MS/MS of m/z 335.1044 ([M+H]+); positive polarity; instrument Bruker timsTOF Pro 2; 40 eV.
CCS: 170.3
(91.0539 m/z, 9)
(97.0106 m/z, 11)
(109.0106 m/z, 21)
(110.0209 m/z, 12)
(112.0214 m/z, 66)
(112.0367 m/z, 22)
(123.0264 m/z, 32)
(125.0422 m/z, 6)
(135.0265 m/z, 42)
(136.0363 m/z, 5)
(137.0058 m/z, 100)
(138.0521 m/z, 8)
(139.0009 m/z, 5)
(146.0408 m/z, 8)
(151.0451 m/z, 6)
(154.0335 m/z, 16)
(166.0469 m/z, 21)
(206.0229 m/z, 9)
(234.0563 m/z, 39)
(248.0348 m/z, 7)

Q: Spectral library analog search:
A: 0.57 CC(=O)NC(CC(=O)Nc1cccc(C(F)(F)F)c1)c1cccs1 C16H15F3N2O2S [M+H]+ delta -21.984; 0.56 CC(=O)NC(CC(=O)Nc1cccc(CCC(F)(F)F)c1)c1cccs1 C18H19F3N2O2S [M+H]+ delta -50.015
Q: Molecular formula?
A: C14H17F3N2O2S
Q: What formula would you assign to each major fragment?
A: 234.0563 C10H11F3NS+; 137.0058 C7H5OS+; 112.0214 C5H6NS+
Q: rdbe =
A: 6
Q: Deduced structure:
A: CC(=O)NC(CC(=O)N(CC(F)(F)F)C1CC1)c1cccs1
Q: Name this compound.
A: N-cyclopropyl-3-acetamido-3-(thiophen-2-yl)-N-(2,2,2-trifluoroethyl)propanamide
